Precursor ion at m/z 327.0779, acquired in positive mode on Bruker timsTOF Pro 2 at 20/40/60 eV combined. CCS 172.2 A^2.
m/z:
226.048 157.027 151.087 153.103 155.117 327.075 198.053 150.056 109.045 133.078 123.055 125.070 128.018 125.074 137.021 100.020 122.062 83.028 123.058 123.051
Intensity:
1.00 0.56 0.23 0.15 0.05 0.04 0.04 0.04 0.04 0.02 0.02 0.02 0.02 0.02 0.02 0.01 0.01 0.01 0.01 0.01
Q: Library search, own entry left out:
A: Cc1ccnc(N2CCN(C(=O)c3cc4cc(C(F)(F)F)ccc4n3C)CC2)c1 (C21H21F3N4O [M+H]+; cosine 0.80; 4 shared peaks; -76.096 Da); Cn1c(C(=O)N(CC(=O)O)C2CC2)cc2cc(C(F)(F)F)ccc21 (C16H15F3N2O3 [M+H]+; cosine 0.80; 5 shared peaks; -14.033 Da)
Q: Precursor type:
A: [M+H-H2O]+
Q: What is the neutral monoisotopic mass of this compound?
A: 344.0806
Q: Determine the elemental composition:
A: C15H15F3N2O2S
Q: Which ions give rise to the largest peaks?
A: 226.048 C11H7F3NO+; 198.053 C10H7F3N+
Q: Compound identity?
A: 1-methyl-N-(1-oxo-1lambda4-thiolan-3-yl)-5-(trifluoromethyl)-1H-indole-2-carboxamide
Q: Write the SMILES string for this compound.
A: Cn1c(C(=O)NC2CCS(=O)C2)cc2cc(C(F)(F)F)ccc21
